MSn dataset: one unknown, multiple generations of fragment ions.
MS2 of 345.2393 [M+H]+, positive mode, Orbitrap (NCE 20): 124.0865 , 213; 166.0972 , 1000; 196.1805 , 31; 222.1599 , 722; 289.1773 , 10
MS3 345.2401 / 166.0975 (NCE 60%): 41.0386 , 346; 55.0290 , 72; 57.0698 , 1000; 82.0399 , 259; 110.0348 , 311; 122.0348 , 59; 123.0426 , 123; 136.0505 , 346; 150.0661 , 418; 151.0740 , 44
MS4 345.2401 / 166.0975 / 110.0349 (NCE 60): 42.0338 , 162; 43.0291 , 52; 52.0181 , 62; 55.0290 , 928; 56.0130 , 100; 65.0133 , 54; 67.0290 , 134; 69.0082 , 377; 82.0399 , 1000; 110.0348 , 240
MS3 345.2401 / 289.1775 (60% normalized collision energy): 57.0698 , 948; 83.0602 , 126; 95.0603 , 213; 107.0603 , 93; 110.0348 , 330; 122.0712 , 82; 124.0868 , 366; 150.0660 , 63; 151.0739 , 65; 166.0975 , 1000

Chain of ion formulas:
C18H29N6O+, minus C10H17N3 gives C8H12N3O+, minus C4H8 gives C4H4N3O+
C18H29N6O+, minus C4H8 gives C14H21N6O+
Top-ranked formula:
C18H28N6O
Canonical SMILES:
Cc1nccc(CNC(=O)Nc2cc(C(C)(C)C)nn2C(C)(C)C)n1
